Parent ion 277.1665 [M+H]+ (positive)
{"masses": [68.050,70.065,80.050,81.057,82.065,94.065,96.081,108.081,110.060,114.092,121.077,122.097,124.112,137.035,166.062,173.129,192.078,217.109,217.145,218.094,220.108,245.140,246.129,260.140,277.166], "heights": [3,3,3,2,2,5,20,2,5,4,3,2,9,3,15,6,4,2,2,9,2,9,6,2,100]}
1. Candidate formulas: C14H20N4O2 (+2.2 ppm), C14H28OS2 (+3.9 ppm), C13H25ClN2O2 (-4.5 ppm), C9H21ClN8 (+5.3 ppm), C13H24O6 (+7.0 ppm); 8 CHNOPSFCl formulas within 10 ppm
2. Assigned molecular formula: C14H20N4O2
3. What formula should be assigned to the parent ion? C14H21N4O2+
4. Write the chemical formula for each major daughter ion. 245.140 C13H17N4O+; 218.094 C11H12N3O2+; 166.062 C7H8N3O2+; 124.112 C8H14N+; 96.081 C6H10N+
5. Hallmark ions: 70.065 = pyrrolinium (proline/pyrrolidine immonium)
6. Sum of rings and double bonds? 7
7. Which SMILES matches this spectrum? COC(=O)c1cnc(N2CCC3CCN(C)CC32)nc1
8. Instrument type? Bruker timsTOF Pro 2
9. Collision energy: 20/40/60 eV combined
10. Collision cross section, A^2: 164.1
